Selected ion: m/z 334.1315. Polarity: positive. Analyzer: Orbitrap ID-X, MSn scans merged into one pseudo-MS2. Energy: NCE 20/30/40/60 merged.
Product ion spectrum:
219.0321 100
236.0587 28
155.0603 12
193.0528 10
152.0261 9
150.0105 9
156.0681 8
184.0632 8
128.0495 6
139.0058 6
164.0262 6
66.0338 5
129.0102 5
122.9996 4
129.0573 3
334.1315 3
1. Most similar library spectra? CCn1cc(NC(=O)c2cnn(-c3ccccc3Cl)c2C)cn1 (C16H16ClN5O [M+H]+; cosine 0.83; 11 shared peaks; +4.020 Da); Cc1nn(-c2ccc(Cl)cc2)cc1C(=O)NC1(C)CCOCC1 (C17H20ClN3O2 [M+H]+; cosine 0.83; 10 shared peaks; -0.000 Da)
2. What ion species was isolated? [M+H]+
3. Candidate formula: C17H20ClN3O2
4. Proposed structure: O=C(NC1(C)CCOCC1)c1cnn(-c2ccccc2Cl)c1C
